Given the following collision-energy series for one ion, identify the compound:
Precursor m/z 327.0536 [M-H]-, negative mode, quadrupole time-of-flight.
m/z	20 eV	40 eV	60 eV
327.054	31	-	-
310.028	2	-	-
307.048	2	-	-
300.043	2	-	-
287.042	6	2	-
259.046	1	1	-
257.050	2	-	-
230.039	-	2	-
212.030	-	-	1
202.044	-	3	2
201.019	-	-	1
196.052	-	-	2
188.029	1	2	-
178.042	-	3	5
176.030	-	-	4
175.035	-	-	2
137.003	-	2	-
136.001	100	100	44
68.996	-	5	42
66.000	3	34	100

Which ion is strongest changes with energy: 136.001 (C4HF3NO-) at the low end, 66.000 (C3NO-) at the high end.
Annotated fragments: 136.001 C4HF3NO-; 68.996 CF3-; 66.000 C3NO-. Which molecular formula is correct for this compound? C13H11F3N4OS. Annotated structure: Cc1sc2ncnc(NCc3cc(C(F)(F)F)on3)c2c1C. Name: 5,6-dimethyl-N-{[5-(trifluoromethyl)-1,2-oxazol-3-yl]methyl}thieno[2,3-d]pyrimidin-4-amine.
